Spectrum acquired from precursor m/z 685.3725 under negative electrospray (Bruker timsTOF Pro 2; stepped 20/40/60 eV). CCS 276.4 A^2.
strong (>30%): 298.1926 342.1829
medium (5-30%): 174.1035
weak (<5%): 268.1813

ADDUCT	[2M-H]-
FORMULA	C19H25N3O3
FRAGMENTS	342.1829 C19H24N3O3-, 298.1926 C18H24N3O-, 268.1813 C17H22N3-, 174.1035 C10H12N3-
SMILES	O=C(O)C1CN(c2cc(C3CC3)nc(C3CC3)n2)CC1C1CCOC1
